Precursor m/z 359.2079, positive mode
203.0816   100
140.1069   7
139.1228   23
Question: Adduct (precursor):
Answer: [M+H]+
Question: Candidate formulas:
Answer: C19H26N4O3 (+0.4 ppm), C15H30F3N2O2P (+2.6 ppm), C14H27ClN8O (+2.8 ppm), C14H26F4N4O2 (+4.0 ppm), C16H33ClF2N2S (-4.1 ppm); 24 CHNOPSFCl formulas within 5 ppm
Question: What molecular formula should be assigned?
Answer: C19H26N4O3
Question: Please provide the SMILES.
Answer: CC(CNC(=O)c1ccc2c(c1)NC(=O)CCN2C)N1CCCCC1=O
Question: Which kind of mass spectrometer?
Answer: Orbitrap ID-X
Question: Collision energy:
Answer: 30% (normalized)
